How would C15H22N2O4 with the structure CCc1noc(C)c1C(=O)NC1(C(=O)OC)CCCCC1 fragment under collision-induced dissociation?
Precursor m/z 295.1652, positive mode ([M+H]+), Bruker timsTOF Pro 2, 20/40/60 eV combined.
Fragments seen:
68.0136:350 96.0453:433 98.0971:57 138.0561:999 235.1447:729 263.1394:84 295.1657:26
CCS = 166.2
